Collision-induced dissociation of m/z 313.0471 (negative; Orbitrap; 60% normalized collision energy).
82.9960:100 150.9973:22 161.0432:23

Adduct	[M-H]-
Candidate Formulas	C14H16FO3PS (+0.6 ppm), C16H14N2OS2 (-1.2 ppm), C13H12F2N2O3S (+2.3 ppm), C18H9F3O2 (-3.5 ppm); 43 CHNOPSFCl formulas within 5 ppm
Formula	C16H14N2OS2
Precursor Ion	C16H13N2OS2-
Rdbe	11
Smiles	Cc1ccc(C)c(-c2csc(NC(=O)c3cccs3)n2)c1
